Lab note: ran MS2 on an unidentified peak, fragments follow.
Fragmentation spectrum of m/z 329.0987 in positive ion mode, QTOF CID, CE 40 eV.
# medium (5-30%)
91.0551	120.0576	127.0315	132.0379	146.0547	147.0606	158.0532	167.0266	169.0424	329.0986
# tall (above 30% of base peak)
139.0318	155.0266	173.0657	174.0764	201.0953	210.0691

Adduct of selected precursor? [M+H]+
What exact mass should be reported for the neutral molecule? 328.0902
Elemental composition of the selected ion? C14H16ClF2N4O+
Major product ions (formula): 210.0691 C11H13ClNO+, 201.0953 C8H11F2N4+, 167.0266 C9H8ClO+, 155.0266 C8H8ClO+, 146.0547 C5H6F2N3+
What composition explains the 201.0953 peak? C8H11F2N4+
Which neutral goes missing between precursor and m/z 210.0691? C3H3F2N3
What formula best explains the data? C14H15ClF2N4O
In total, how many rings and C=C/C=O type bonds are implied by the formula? 8
What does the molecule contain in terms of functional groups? tertiary amine; benzene ring; aryl chloride
Inferred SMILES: FC(F)c1nnc2n1CCN(CCOc1cccc(Cl)c1)C2
